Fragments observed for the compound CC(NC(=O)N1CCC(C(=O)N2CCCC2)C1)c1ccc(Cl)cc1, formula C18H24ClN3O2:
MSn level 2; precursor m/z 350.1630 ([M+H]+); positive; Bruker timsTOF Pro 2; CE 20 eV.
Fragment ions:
# m/z;I(rel);ion
139.0314;83;C8H8Cl+
169.1342;29;C9H17N2O+
195.1135;1000;C10H15N2O2+
212.1401;574;C10H18N3O2+
350.1629;32;C18H25ClN3O2+
Collision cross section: 180.9
